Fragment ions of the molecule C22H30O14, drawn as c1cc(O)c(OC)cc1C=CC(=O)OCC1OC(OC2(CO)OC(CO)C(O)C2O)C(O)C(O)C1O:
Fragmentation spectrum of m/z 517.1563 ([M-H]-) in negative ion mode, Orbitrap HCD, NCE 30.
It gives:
strong [above 30% of base peak] at m/z 193.0502 [C10H9O4-] 175.0398 [C10H7O3-].
medium [5-30%] at m/z 235.0603 [C12H11O5-] 295.0806 [C14H15O7-] 265.0706 [C13H13O6-] 337.0907 87.0086 [C3H3O3-].
weak [below 5%] at m/z 89.0242 [C3H5O3-] 134.0373 [C8H6O2-] 113.0244 [C5H5O3-] 101.0243 [C4H5O3-] 517.1548 [C22H29O14-] 149.0607 [C9H9O2-] 71.0138 [C3H3O2-] 59.0137 [C2H3O2-] 160.0167 [C9H4O3-].
